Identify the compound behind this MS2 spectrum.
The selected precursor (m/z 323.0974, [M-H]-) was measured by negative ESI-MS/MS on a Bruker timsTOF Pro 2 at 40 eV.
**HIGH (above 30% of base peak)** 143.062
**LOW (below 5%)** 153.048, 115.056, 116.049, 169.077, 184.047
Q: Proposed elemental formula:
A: C17H16N4OS
Q: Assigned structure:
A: O=C(NCc1csc(C2CC2)n1)c1c[nH]nc1-c1ccccc1
Q: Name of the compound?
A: N-[(2-cyclopropyl-1,3-thiazol-4-yl)methyl]-3-phenyl-1H-pyrazole-4-carboxamide
